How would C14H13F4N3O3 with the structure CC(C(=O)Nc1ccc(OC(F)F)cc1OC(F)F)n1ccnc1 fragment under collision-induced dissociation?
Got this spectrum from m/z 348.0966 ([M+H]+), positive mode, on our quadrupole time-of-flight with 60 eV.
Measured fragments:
| m/z | rel. int. |
|---|---|
| 69.046 | 61 |
| 95.029 | 26 |
| 106.029 | 28 |
| 107.050 | 29 |
| 116.050 | 47 |
| 134.061 | 75 |
| 136.040 | 49 |
| 154.031 | 34 |
| 162.056 | 100 |
| 164.051 | 30 |
| 186.037 | 59 |
| 212.052 | 57 |
Ion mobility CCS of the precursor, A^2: 177.5
